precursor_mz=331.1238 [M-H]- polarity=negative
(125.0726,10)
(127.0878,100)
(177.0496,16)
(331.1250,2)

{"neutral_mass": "332.1307", "candidate_formulas": "C16H20N4O2S (+1.1 ppm), C8H16F4N8O2 (-6.5 ppm), C20H22ClFO (-9.8 ppm); 64 CHNOPSFCl formulas within 10 ppm", "formula": "C16H20N4O2S", "name": "N1-(6-ethyl-1,3-benzothiazol-2-yl)piperidine-1,4-dicarboxamide", "smiles": "CCc1ccc2nc(NC(=O)N3CCC(C(N)=O)CC3)sc2c1", "instrument": "Bruker timsTOF Pro 2", "collision_energy": "40 eV", "ccs": "188.0"}
